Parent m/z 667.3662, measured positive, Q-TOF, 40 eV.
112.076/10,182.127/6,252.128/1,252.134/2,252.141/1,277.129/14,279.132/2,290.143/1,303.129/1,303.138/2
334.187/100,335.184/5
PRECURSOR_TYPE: [2M+H]+
Molecular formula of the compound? C16H23N5O3
Structure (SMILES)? Cc1noc(C)c1C(=O)NCC1OCCN(C)C1c1cncn1C
